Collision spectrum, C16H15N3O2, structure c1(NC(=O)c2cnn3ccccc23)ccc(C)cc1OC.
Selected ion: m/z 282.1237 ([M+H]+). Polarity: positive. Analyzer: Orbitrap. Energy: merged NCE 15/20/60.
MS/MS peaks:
145.039,100(C8H5N2O+)  117.044,10(C7H5N2+)  90.033,7(C6H4N+)  282.124,6(C16H16N3O2+)  135.055,5
